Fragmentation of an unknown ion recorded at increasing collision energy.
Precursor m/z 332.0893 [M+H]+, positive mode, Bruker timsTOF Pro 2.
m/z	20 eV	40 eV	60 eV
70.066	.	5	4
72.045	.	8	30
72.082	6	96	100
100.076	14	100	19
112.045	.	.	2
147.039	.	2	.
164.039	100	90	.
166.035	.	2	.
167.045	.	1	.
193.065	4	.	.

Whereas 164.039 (C5H10NO3S+) is the most intense fragment under gentle conditions, 72.082 (C4H10N+) prevails under harsh ones.
Identify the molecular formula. C10H16F3N3O4S. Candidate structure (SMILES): CC(C(=O)N(C)C)S(=O)(=O)N1CC(=O)N(CC(F)(F)F)C1.
